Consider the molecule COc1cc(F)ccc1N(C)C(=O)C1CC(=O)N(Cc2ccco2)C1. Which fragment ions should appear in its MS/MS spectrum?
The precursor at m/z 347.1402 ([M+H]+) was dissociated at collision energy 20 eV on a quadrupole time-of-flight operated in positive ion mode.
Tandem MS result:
81.0334 999 C5H5O+
96.0452 26
124.0397 21 C6H6NO2+
156.0814 69 C8H11FNO+
182.0611 38 C9H9FNO2+
250.0874 671 C13H13FNO3+
279.1124 559 C17H15N2O2+
279.1189 92
347.1426 67 C18H20FN2O4+
CCS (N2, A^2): 244.8
